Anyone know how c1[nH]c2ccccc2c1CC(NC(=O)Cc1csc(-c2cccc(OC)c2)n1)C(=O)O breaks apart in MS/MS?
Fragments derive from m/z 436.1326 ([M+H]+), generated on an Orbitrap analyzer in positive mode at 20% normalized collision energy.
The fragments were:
#peak_mz, INTENSITY, annotation
436.1335, 100, C23H22N3O4S+
390.1277, 63, C22H20N3O2S+
372.1170, 23, C22H18N3OS+
250.0534, 68, 
232.0429, 32, C12H10NO2S+
204.0482, 18, C11H10NOS+
188.0708, 17, C11H10NO2+
159.0918, 39, C10H11N2+
